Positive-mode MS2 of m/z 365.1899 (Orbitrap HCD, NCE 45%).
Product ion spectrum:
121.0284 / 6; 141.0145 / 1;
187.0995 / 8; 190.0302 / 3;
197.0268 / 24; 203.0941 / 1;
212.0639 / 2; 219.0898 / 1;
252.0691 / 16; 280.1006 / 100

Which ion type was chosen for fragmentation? [M+H]+. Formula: C19H28N2O3S. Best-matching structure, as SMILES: c1cc(C(=O)N2CCCC2CN2CCCCC2)ccc1S(=O)(=O)CC.
